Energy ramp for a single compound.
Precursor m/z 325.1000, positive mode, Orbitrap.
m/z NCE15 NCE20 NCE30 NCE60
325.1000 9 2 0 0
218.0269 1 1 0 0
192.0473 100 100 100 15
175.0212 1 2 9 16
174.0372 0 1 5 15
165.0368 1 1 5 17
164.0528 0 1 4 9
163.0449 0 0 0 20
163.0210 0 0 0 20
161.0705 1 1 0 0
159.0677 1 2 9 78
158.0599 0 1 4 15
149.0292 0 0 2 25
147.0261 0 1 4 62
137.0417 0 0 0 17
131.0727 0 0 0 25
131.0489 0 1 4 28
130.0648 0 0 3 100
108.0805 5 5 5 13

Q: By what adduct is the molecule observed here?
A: [M+H-H2O]+
Q: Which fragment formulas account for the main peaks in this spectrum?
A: 192.0473 C10H10NOS+, 175.0212 C10H7OS+, 174.0372 C10H8NS+, 165.0368 C9H9OS+, 163.0449 C9H9NS+, 163.0210 C9H7OS+, 159.0677 C10H9NO+, 158.0599 C10H8NO+
Q: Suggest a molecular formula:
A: C18H18N2O3S
Q: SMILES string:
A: Cc1ccccc1NC(=O)NCC(O)c1ccc(-c2ccco2)s1
